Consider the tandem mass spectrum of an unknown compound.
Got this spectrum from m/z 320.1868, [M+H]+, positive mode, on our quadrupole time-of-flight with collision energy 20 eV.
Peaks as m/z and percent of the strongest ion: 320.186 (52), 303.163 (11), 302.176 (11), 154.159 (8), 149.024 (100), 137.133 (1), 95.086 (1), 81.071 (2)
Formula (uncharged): C18H25NO4
What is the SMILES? O=C(NCC(CO)CC1CCCCC1)c1ccc2c(c1)OCO2
